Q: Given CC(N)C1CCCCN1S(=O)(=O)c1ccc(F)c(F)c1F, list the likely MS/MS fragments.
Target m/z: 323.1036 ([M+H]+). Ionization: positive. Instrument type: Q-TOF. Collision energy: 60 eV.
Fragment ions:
strong (>30%): 81.0136 82.0658 [C5H8N+] 96.0814 [C6H10N+] 110.0970 [C7H12N+] 119.0106 131.0107 [C6H2F3+] 147.0053 159.0171
Collision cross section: 165.7
